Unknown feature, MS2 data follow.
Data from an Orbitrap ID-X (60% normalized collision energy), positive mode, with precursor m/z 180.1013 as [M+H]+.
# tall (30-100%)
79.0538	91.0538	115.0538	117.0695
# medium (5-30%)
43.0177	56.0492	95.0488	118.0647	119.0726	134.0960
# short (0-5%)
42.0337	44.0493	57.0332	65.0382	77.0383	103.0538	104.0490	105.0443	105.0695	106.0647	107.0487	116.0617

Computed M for [M+H]+: 180.1013 - 1.0073 = 179.0940
Exam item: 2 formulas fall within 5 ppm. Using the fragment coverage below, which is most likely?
C5H14ClN5 +1.4 ppm, 5%
C10H13NO2 -3.4 ppm, 72%
Since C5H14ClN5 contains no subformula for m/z 91.0538, and C10H13NO2 yields C7H7+, the latter is preferred.
Fragment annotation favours C10H13NO2, with a -3.4 ppm error and RDBE of 5.
Main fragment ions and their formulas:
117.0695 C9H9+, loss of CH5NO2
115.0538 C9H7+, loss of CH7NO2
91.0538 C7H7+, loss of C3H7NO2; benzyl/tropylium
79.0538 C6H7+, loss of C4H7NO2
56.0492 C3H6N+, loss of C7H8O2
Substructures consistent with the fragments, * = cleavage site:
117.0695 *C(*)C(C)c1ccccc1
115.0538 *C(*)C(C)c1ccccc1
91.0538 *C(*)c1ccccc1
79.0538 *c1ccccc1
Correct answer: CC(c1ccccc1)C(N)C(=O)O with formula C10H13NO2
